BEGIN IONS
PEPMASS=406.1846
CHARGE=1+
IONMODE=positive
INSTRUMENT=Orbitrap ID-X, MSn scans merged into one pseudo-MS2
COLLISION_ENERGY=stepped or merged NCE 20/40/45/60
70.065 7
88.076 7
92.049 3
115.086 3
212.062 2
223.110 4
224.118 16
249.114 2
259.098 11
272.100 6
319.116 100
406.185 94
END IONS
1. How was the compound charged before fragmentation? [M+H]+
2. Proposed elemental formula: C20H22F3N5O
3. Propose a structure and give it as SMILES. Cc1cc(N2CCN(CCO)CC2)n2nc(C(F)(F)F)c(-c3ccccc3)c2n1
4. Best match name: 2-(4-(5-methyl-3-phenyl-2-(trifluoromethyl)pyrazolo[1,5-a]pyrimidin-7-yl)piperazin-1-yl)ethanol
